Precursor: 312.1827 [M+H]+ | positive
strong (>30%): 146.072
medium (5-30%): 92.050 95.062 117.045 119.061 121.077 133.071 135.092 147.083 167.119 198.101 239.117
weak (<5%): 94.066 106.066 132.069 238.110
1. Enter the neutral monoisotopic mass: 311.1746
2. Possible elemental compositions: C17H21N5O (+2.6 ppm), C14H27F2NO2S (+7.6 ppm), C14H25N5OS (-8.2 ppm), C15H31Cl2NO (-9.1 ppm); 20 CHNOPSFCl formulas within 10 ppm
3. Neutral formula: C17H21N5O
4. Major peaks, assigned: 167.119 C9H15N2O+; 146.072 C8H8N3+; 135.092 C8H11N2+; 121.077 C7H9N2+; 119.061 C7H7N2+; 117.045 C7H5N2+; 95.062 C5H7N2+; 92.050 C6H6N+
5. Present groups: methoxy; nitrile; pyridine; pyrrolidine; pyrazole
6. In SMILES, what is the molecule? COCC1CN(c2nc(C)ccc2C#N)CC1c1cnn(C)c1
7. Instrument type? Bruker timsTOF Pro 2
8. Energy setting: 40 eV
9. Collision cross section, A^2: 181.0
